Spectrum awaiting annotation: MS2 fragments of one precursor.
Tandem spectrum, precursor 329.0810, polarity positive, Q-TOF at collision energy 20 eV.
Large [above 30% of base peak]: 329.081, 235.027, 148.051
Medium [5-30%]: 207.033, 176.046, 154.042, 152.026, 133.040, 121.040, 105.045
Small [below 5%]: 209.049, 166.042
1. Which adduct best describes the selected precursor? [M+H]+
2. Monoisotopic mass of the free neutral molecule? 328.0727
3. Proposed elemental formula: C16H13ClN4O2
4. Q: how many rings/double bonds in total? 12
5. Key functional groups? amide; benzene ring; pyridine; aryl chloride
6. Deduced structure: O=C(Cn1nc2ccccn2c1=O)N1Cc2cccc(Cl)c2C1
